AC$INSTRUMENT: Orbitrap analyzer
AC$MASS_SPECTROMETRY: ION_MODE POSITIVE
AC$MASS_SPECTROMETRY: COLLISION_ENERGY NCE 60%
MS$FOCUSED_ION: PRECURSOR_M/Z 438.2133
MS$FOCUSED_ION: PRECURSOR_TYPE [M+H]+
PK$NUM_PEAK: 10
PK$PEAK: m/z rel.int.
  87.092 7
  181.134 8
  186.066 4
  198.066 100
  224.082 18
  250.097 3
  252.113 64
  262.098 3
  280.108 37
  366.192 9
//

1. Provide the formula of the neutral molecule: C23H27N5O4
2. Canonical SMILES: CCOC(=O)N1CCN(C(=O)C2CCN(c3ncnc4c3oc3ccccc34)CC2)CC1
